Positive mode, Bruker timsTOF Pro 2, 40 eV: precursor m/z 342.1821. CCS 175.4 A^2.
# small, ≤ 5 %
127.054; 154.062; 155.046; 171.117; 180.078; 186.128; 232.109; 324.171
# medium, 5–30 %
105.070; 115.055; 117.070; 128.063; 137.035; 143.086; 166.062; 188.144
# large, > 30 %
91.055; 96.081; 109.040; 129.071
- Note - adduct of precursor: [M+H]+
- Molecular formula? C19H23N3O3
- Give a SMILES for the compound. COc1cc(C(=O)N2CCCC(CO)(Cc3ccccc3)C2)ncn1
